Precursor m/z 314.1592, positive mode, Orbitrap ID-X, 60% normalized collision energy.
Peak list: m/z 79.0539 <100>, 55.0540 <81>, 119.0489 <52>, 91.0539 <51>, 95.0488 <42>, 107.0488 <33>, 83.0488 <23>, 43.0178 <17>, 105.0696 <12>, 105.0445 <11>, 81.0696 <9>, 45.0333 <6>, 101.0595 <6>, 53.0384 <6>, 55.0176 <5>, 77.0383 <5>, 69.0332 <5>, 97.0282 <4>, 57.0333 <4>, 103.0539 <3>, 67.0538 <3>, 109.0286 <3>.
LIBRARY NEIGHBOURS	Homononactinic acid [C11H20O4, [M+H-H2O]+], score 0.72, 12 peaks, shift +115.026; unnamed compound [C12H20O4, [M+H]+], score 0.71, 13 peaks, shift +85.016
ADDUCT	[M+NH4]+
FORMULA	C15H20O6
FRAGMENTS	119.0489 C8H7O+, 107.0488 C7H7O+, 95.0488 C6H7O+, 91.0539 C7H7+, 83.0488 C5H7O+, 79.0539 C6H7+, 55.0540 C4H7+, 43.0178 C2H3O+
CLASS	Pyrans / Pyranones and derivatives
SMILES	CC=C(C)C(=O)OC1C=CC(=O)OC1C=CC(O)C(C)O
NAME	Phomopsolide B
MAIN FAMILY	Diaporthaceae
